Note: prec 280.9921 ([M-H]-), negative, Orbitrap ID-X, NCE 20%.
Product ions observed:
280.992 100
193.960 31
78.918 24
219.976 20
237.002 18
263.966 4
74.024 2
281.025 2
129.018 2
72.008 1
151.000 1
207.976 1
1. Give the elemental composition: C11H11BrN2O2
2. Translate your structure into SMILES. NC(Cc1c[nH]c2cc(Br)ccc12)C(=O)O
